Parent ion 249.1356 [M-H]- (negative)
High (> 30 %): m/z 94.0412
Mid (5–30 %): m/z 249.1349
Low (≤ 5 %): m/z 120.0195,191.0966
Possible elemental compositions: C12H18N4O2 (-0.4 ppm), C11H22O6 (+4.9 ppm), C10H17F3N4 (+9.4 ppm); 8 CHNOPSFCl formulas within 10 ppm
Molecular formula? C12H18N4O2
Which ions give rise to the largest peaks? 94.0412 C4H4N3-
Can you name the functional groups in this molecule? alcohol; urea; pyrrolidine
Structure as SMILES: CC(C)(O)C1CCCN1C(=O)Nc1cccnn1
Give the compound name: 2-(2-hydroxypropan-2-yl)-N-(pyridazin-3-yl)pyrrolidine-1-carboxamide
Which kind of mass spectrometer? Bruker timsTOF Pro 2
Energy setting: 20 eV
CCS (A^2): 160.0
